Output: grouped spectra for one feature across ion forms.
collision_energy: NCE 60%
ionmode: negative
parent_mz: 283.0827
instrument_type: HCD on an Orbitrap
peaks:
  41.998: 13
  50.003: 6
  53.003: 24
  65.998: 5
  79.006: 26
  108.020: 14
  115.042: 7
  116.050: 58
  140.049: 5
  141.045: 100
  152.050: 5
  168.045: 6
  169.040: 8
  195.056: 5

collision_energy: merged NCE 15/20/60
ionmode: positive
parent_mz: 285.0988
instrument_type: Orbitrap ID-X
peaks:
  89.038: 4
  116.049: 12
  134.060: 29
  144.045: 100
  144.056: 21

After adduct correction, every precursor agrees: 284.0900 from 283.0827 as [M-H]-, 284.0915 from 285.0988 as [M+H]+.
1. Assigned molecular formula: C14H12N4O3
2. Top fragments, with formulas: from the [M+H]+ precursor, 144.045 C9H6NO+; 116.049 C8H6N+
3. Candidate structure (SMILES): [nH]1ccc2ccc(C(=O)Nc3cn[nH]c3C(=O)OC)cc12
